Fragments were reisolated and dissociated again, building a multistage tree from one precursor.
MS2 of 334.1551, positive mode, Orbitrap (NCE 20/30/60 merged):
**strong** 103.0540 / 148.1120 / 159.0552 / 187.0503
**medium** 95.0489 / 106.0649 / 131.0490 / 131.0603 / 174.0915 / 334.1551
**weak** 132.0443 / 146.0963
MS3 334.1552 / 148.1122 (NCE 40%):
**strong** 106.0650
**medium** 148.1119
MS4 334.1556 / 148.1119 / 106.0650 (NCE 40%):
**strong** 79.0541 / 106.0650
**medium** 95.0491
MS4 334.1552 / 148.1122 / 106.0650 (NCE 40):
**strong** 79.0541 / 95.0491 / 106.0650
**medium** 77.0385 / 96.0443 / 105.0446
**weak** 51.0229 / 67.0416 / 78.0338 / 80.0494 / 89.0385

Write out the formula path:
C20H20N3O2+, minus C10H6N2O2 gives C10H14N+, minus C3H6 gives C7H8N+
C20H20N3O2+, minus C10H6N2O2 gives C10H14N+, minus C3H6 gives C7H8N+
Q: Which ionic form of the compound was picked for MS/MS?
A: [M+H]+
Q: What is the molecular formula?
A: C20H19N3O2
Q: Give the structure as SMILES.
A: c12ccccc1CC(C)CN2C(=O)Cc1n[nH]c(=O)c2ccccc12
